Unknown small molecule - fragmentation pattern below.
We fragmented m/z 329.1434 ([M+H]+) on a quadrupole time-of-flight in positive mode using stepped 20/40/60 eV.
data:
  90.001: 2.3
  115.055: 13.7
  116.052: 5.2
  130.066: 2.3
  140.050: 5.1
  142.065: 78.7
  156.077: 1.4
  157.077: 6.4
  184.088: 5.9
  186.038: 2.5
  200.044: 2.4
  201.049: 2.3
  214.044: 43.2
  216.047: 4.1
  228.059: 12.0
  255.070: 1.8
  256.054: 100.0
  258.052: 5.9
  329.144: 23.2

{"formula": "C17H20N4OS", "smiles": "c1cccc2c(C)cc3nnc(SCC(=O)NC(C)CC)n3c12", "name": "N-(butan-2-yl)-2-({5-methyl-[1,2,4]triazolo[4,3-a]quinolin-1-yl}sulfanyl)acetamide"}
